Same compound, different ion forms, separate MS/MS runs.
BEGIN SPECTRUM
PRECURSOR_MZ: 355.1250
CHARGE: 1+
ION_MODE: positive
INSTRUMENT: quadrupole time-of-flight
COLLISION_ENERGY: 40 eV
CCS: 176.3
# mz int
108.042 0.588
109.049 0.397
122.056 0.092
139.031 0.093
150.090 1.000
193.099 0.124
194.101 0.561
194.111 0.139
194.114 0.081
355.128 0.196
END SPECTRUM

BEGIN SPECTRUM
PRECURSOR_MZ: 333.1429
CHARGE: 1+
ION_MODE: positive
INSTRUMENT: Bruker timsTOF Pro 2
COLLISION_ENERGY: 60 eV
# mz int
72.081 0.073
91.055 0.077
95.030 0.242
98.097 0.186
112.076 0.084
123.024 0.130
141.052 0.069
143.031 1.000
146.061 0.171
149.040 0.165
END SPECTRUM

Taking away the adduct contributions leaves 332.1358 from 355.1250 as [M+Na]+; 332.1356 from 333.1429 as [M+H]+.
formula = C15H19F3N2O3
fragments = from the [M+H]+ precursor, 123.024 C7H4FO+, 112.076 C6H10NO+, 98.097 C6H12N+, 91.055 C7H7+, 72.081 C4H10N+
name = 2,2-dimethyl-3-{2-[2-(trifluoromethyl)phenoxy]propanamido}propanamide
smiles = CC(Oc1ccccc1C(F)(F)F)C(=O)NCC(C)(C)C(N)=O
